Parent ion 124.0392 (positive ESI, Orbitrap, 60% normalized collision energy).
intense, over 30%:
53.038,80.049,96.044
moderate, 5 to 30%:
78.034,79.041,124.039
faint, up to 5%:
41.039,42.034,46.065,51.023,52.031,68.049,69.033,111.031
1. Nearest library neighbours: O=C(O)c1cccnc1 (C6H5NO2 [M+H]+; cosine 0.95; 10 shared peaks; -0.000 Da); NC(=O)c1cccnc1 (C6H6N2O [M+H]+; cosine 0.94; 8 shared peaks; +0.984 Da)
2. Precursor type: [M+H]+
3. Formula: C6H5NO2
4. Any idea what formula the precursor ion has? C6H6NO2+
5. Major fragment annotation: 96.044 C5H6NO+, 80.049 C5H6N+, 79.041 C5H5N+, 78.034 C5H4N+
6. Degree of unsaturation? 5
7. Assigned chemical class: Pyridines and derivatives / Pyridinecarboxylic acids and derivatives
8. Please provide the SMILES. O=C(O)c1ccncc1
9. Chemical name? Isonicotinic acid
10. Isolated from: Arabidopsis thaliana
